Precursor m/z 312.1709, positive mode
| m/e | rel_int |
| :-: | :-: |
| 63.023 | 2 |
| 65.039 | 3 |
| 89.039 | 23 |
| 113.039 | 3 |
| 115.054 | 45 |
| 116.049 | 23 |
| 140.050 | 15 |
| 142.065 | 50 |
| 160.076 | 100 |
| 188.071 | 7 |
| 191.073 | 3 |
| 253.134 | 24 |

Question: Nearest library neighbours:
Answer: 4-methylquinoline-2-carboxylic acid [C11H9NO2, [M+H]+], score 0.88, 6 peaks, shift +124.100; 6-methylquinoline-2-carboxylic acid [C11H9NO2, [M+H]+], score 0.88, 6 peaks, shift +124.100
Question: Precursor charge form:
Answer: [M+H]+
Question: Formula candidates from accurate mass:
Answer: C18H21N3O2 (+0.8 ppm), C11H21N9S (-1.4 ppm), C16H26NO3P (-4.5 ppm); 13 CHNOPSFCl formulas within 5 ppm
Question: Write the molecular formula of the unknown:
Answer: C18H21N3O2
Question: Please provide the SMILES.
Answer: CNC(=O)C1(NC(=O)c2cc(C)c3ccccc3n2)CCCC1
Question: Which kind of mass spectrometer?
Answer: Orbitrap ID-X, MSn scans merged into one pseudo-MS2
Question: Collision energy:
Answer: merged NCE 15/20/30/40/60
